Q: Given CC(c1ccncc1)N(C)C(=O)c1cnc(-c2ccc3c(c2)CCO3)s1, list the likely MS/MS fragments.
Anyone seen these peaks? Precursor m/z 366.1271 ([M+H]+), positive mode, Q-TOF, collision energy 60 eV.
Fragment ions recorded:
(230.0264, 37)|(204.0413, 185)|(202.0326, 999)|(189.0248, 54)|(175.0217, 42)|(158.0609, 80)|(145.0525, 728)|(135.0921, 460)|(121.0764, 594)|(118.0653, 46)|(108.0803, 41)|(106.0654, 606)|(105.0451, 45)|(94.0654, 236)|(80.0494, 795)|(79.0418, 102)
